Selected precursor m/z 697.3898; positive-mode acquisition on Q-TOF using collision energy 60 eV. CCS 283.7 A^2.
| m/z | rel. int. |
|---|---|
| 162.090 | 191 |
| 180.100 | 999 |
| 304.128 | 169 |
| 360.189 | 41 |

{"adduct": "[2M+Na]+", "neutral_mass": "337.2002", "formula": "C17H27N3O4", "precursor_ion": "C34H54N6NaO8+", "fragments": "304.128 C13H19N3NaO4+; 180.100 C8H15NNaO2+; 162.090 C8H13NNaO+", "smiles": "Cc1cc(NC(=O)N2CCCCC2CCC(=O)OC(C)(C)C)no1", "name": "tert-butyl 3-{1-[(5-methyl-1,2-oxazol-3-yl)carbamoyl]piperidin-2-yl}propanoate"}
